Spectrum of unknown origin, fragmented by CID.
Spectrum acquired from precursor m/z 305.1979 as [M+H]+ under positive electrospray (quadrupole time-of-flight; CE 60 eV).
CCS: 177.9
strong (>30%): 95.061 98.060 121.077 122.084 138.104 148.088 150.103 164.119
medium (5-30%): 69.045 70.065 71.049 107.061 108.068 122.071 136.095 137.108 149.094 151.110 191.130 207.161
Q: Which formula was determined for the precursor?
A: C16H25N4O2+
Q: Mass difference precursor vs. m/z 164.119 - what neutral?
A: C7H11NO2
Q: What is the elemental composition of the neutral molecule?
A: C16H24N4O2
Q: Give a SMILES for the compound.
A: CC(C)c1nccc(N2CCN(C(=O)C3CCCO3)CC2)n1
